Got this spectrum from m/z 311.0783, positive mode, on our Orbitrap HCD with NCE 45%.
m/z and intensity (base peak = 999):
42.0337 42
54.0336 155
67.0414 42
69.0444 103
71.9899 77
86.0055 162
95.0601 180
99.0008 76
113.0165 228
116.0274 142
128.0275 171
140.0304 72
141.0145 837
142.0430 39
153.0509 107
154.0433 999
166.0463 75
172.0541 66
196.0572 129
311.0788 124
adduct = [M+H]+
formula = C13H12F2N4OS
rdbe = 9
name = 2,6-Difluoro-N-[1-(5-methyl-1,3,4-thiadiazol-2-yl)azetidin-3-yl]benzamide
smiles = N1(c2nnc(C)s2)CC(NC(=O)c2c(F)cccc2F)C1
